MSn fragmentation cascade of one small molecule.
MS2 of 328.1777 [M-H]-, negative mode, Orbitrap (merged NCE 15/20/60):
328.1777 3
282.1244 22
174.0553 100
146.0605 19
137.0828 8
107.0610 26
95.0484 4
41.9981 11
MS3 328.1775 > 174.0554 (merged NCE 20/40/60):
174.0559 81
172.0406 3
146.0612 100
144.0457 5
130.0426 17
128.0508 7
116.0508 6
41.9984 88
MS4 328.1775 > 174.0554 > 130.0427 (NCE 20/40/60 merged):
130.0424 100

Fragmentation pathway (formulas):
C17H22N5O2- -(C7H14N4)-> C10H8NO2- -(CH2NO)-> C9H6O-
Formula	C17H23N5O2
Smiles	O=C(NCc1ccc(C(C)(C)O)cc1)N1CCn2nc(C)nc2C1
